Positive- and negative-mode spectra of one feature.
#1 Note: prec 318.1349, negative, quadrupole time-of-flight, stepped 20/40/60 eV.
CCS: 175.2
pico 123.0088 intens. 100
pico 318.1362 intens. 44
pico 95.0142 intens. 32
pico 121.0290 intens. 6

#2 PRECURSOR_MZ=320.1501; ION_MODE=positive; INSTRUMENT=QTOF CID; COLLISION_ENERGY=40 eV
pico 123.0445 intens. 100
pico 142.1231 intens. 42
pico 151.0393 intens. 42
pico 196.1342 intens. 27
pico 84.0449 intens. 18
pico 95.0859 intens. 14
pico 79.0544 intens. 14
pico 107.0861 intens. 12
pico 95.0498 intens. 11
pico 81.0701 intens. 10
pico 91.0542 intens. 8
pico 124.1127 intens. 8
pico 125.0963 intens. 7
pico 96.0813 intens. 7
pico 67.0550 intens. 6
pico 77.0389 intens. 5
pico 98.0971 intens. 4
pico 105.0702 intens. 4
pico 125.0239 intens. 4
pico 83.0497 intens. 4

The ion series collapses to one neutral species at 319.1422 from 318.1349 as [M-H]-; 319.1428 from 320.1501 as [M+H]+.
Formula	C17H21NO5
Fragments	from the [M+H]+ precursor, 196.1342 C11H18NO2+; 151.0393 C8H7O3+; 142.1231 C8H16NO+; 123.0445 C7H7O2+; 84.0449 C4H6NO+
Smiles	O=C(C1COc2ccc(O)cc2O1)N1CC(C2CCOCC2)C1
